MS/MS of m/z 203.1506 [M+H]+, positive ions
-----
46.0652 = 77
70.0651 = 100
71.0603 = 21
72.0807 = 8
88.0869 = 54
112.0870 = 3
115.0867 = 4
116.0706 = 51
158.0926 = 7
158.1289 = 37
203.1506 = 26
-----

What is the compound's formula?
C8H18N4O2
Q: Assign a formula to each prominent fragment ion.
88.0869 C3H10N3+, 70.0651 C4H8N+, 46.0652 C2H8N+
Identify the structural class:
Amino acids, peptides, and analogues
Classification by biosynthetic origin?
Amino acids and Peptides / Small peptides
Deduced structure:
C(CCC(N)C(=O)O)N=C(N)N(C)C
Identity:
(2S)-2-amino-5-[(N,N-dimethylcarbamimidoyl)amino]pentanoic acid
Instrument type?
Orbitrap ID-X
Collision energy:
30% (normalized)
